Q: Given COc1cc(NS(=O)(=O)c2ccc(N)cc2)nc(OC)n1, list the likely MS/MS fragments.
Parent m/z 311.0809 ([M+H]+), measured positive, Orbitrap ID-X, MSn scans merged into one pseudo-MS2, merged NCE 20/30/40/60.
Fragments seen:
x=65.038 y=57; x=80.049 y=25; x=92.049 y=57 [C6H6N+]; x=108.044 y=43; x=156.011 y=48 [C6H6NO2S+]; x=156.077 y=100 [C6H10N3O2+]; x=245.103 y=36; x=311.081 y=97 [C12H15N4O4S+]
